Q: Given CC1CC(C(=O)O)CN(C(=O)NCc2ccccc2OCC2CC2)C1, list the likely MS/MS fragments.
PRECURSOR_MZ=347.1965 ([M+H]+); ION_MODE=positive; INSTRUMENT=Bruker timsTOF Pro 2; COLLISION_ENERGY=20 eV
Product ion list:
strong (>30%): 161.0968 [C11H13O+] 187.1085 [C8H15N2O3+] 293.1498 [C15H21N2O4+] 347.1972 [C19H27N2O4+]
medium (5-30%): 107.0498 [C7H7O+] 119.0499 [C8H7O+] 133.0657 [C9H9O+] 144.1028 [C7H14NO2+] 170.0820 [C8H12NO3+] 241.1549
Collision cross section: 181.4
